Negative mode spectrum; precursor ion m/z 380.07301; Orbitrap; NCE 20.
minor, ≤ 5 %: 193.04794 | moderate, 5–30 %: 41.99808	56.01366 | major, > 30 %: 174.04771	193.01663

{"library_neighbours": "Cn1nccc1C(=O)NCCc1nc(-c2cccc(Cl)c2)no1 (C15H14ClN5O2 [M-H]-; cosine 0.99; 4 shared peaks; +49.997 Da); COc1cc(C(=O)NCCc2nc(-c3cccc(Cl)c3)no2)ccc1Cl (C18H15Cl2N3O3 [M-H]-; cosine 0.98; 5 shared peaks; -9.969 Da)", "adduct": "[M-H]-", "formula": "C16H14ClF2N5O2", "smiles": "Cn1cc(C(=O)NCCc2nc(-c3ccc(Cl)cc3)no2)c(C(F)F)n1"}
